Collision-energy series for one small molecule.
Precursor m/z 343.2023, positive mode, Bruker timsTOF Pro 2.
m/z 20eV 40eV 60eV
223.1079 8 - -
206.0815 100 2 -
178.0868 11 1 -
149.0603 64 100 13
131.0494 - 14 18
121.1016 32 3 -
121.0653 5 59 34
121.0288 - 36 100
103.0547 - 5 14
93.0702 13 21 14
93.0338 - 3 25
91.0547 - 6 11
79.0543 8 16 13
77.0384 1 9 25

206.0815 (C11H12NO3+) is most intense at low collision energy but is overtaken by 121.0288 (C7H5O2+) at high collision energy.
Q: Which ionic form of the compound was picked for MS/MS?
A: [M+H]+
Q: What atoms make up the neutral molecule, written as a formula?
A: C20H26N2O3
Q: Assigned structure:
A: CCOc1ccccc1C(=O)NCC(=O)N1CC2(CCC2)C1C1CC1
